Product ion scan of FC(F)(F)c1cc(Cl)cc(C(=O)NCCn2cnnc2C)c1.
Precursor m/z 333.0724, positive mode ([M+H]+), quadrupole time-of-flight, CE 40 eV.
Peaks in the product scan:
STRONG (over 30%) | 206.983, 250.025
MEDIUM (5 to 30%) | 178.988
